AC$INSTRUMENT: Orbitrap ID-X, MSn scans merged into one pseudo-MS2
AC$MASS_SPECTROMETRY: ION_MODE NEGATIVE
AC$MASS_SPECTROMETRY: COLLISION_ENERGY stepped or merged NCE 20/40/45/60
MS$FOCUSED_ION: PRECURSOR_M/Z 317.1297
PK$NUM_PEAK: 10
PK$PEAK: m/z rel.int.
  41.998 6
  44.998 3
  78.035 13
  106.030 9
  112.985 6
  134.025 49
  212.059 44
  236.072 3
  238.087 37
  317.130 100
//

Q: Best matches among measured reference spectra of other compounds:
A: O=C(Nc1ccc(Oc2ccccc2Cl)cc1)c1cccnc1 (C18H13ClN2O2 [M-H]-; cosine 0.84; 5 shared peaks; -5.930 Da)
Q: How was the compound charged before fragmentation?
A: [M-H]-
Q: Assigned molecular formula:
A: C20H18N2O2
Q: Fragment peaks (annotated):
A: 238.087 C15H12NO2-, 212.059 C12H8N2O2-, 134.025 C7H4NO2-, 106.030 C6H4NO-, 78.035 C5H4N-, 41.998 CNO-
Q: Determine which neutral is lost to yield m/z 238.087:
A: C5H5N
Q: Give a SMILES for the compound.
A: Cc1ccc(Oc2ccc(NC(=O)c3ccncc3)cc2)cc1C
Q: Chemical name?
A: N-[4-(3,4-dimethylphenoxy)phenyl]isonicotinamide
